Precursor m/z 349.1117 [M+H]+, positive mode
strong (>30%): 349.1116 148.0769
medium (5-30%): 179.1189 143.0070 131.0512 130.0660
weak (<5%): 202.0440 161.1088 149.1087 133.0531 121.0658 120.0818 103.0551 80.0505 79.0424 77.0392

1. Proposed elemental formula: C18H18ClFN2O2
2. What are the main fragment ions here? 143.0070 C7H5ClF+
3. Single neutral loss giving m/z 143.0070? C11H14N2O2
4. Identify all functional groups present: amide; benzene ring; pyridine; aryl fluoride; aryl chloride
5. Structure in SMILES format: C1COC(c2cccnc2)C1N(C)C(=O)Cc1ccc(F)cc1Cl
6. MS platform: Bruker timsTOF Pro 2
7. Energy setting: 20/40/60 eV combined
8. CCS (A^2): 176.2
